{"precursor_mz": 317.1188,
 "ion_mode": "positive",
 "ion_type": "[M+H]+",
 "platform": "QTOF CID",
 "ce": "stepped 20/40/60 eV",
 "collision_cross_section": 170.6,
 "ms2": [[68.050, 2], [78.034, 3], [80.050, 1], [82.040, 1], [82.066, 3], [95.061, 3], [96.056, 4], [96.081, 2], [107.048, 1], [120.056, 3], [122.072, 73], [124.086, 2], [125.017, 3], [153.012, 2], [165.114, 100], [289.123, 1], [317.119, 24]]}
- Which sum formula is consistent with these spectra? C14H16N6OS
- Annotated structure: CC(NC1CCc2ncnn2C1)c1nc(-c2cccs2)no1
